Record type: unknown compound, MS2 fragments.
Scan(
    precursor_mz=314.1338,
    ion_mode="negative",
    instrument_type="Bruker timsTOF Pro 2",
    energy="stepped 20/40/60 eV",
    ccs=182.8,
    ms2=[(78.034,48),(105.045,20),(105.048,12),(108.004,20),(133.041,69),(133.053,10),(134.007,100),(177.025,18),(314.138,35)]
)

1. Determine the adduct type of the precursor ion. [M-H]-
2. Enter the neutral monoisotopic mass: 315.1405
3. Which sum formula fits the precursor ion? C17H20N3OS-
4. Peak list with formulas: 177.025 C9H7NOS-, 133.041 C7H5N2O-, 108.004 C6H4S-, 105.045 C6H5N2-, 78.034 C5H4N-
5. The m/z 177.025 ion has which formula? C9H7NOS-
6. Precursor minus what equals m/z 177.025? C8H13N2
7. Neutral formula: C17H21N3OS
8. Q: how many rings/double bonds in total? 9
9. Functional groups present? urea, thioether, benzene ring, pyridine
10. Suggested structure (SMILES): CCSc1ccc(C(C)NC(=O)NCc2ccncc2)cc1
11. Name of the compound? 3-{1-[4-(ethylsulfanyl)phenyl]ethyl}-1-[(pyridin-4-yl)methyl]urea
